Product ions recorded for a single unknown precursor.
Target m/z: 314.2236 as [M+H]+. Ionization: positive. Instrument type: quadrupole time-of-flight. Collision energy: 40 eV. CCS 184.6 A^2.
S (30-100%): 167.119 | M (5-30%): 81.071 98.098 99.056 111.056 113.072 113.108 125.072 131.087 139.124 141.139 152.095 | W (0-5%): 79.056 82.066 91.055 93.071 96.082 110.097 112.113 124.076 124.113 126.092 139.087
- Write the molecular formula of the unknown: C19H27N3O
- SMILES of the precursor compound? CN1C2CCC1CN(C(=O)NC1CC(c3ccccc3)C1)CC2
- Name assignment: 9-methyl-N-(3-phenylcyclobutyl)-3,9-diazabicyclo[4.2.1]nonane-3-carboxamide
